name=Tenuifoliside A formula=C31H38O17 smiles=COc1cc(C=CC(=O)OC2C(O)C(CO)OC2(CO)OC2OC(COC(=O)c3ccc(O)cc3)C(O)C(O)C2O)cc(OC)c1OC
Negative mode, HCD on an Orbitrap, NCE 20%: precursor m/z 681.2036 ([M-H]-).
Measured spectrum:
137.0241 100 C7H5O3-
205.0494 8 C11H9O4-
223.0601 22 C11H11O5-
237.0764 9 C12H13O5-
239.0551 18 C11H11O6-
281.0655 11 C13H13O7-
443.1178 54 C19H23O12-
681.1989 10 C31H37O17-
